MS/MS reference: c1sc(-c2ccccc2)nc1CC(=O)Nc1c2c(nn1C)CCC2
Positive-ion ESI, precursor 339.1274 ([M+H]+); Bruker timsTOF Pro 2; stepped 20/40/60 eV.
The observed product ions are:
- +++ (> 30 %): 339.128 164.083 138.104
- ++ (5–30 %): 174.038 136.052 176.054 121.077
- + (≤ 5 %): 110.073
